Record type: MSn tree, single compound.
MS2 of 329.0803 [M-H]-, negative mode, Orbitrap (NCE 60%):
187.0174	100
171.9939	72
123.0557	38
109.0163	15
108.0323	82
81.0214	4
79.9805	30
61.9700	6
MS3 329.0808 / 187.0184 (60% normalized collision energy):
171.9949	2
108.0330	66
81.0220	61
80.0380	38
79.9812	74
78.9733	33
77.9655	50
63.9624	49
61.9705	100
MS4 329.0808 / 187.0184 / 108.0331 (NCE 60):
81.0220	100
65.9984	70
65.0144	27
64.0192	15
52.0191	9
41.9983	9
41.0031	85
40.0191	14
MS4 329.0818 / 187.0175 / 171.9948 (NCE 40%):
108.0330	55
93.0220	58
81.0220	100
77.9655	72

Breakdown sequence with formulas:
C13H17N2O6S-, minus C7H10O3 gives C6H7N2O3S-, minus CH3 gives C5H4N2O3S-
Formula: C13H18N2O6S
Smiles: COc1cncc(S(=O)(=O)NCC2(C(=O)O)CCOCC2)c1
